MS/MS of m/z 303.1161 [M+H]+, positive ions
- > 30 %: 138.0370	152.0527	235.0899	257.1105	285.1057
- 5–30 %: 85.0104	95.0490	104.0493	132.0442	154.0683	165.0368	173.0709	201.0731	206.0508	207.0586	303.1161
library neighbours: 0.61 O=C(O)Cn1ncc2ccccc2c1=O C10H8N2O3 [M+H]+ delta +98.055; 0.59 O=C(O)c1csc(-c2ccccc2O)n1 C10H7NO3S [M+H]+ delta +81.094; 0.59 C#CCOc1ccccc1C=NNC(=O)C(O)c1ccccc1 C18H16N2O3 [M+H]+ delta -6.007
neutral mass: 302.1089
candidate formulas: C16H18N2O2S (-0.2 ppm), C15H20ClFO3 (+1.1 ppm), C16H15F5 (-1.9 ppm), C11H19ClN6S (+2.6 ppm), C13H19FN2O3S (-4.0 ppm); 25 CHNOPSFCl formulas within 5 ppm
formula: C16H18N2O2S
fragments: 285.1057 C16H17N2OS+, 257.1105 C15H17N2S+, 152.0527 C8H10NS+
smiles: CCc1ccc(C(C)=NNC(=O)C(O)c2ccccc2)s1
instrument: Orbitrap ID-X, MSn scans merged into one pseudo-MS2
collision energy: stepped or merged NCE 15/20/30/40/60
